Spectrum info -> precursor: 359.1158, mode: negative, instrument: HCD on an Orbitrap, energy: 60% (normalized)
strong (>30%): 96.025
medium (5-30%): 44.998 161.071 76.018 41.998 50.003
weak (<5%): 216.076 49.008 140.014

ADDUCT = [M+HCOO]-
CANDIDATE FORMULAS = C16H23FOS2 (+0.5 ppm), C16H15FN4O2 (-1.0 ppm), C11H16ClFN8 (+1.7 ppm), C19H22S2 (+4.2 ppm); 26 CHNOPSFCl formulas within 5 ppm
FORMULA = C16H15FN4O2
FRAGMENTS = 50.003 C3N-; 41.998 CNO-
SMILES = O=C(NCc1cncc(N2CCCC2=O)c1)c1cncc(F)c1
